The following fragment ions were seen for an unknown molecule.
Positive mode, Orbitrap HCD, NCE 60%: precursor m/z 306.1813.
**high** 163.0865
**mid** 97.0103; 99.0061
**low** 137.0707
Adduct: [M+H]+
Precursor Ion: C16H24N3O3+
Formula: C16H23N3O3
Rdbe: 7
Groups: amide
Smiles: CC(C(=O)NCC1CCOCC1)n1nc2c(cc1=O)CCC2
